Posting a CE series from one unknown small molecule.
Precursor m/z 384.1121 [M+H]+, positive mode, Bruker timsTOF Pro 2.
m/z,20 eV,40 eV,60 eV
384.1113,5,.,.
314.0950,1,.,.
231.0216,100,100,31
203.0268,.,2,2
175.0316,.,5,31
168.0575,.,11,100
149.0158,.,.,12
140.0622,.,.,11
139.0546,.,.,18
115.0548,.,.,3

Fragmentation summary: 231.0216 C13H8ClO2+, 175.0316 C11H8Cl+, 140.0622 C11H8+, 139.0546 C11H7+
Which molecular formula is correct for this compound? C20H18ClN3O3
Structural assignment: O=C(c1ccc(Oc2cccc(Cl)c2)cc1)N1CCCCC1c1ncon1
